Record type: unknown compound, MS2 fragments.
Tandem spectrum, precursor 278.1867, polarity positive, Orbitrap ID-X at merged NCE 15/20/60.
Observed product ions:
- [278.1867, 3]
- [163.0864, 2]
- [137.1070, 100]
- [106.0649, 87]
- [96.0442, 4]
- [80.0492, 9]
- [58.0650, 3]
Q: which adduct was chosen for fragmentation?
[M+H]+
What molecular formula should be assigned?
C15H23N3O2
What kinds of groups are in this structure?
urea; pyridine
Annotated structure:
CC(c1ccccn1)N(C)C(=O)NCC1CCOCC1
